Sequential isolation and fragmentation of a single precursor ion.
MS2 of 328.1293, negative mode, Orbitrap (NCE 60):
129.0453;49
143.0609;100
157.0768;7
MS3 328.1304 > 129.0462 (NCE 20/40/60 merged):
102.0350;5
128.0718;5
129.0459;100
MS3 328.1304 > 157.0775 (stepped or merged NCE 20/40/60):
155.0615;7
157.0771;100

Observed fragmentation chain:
C17H18N3O4- -(C9H13NO4)-> C8H5N2-
PRECURSOR_TYPE: [M-H]-
Based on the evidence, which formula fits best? C17H19N3O4
Best-matching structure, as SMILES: O=C(O)CCN(C(=O)c1nccc2cccnc12)C1CCOCC1
